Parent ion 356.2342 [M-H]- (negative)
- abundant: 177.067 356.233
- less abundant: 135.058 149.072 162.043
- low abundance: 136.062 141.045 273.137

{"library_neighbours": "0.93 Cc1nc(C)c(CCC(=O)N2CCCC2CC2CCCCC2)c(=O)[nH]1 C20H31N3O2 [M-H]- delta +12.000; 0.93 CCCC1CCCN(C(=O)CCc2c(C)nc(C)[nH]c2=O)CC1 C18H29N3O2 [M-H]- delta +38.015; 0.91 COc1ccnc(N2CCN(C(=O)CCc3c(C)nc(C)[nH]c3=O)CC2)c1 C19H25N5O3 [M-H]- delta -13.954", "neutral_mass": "357.2416", "formula": "C21H31N3O2", "fragments": "177.067 C9H9N2O2-, 162.043 C8H6N2O2-, 149.072 C8H9N2O-", "smiles": "CCN(C(=O)CCc1c(C)nc(C)[nH]c1=O)C1C2CC3CC(C2)CC1C3", "instrument": "Bruker timsTOF Pro 2", "collision_energy": "20/40/60 eV combined", "ccs": "259.2"}
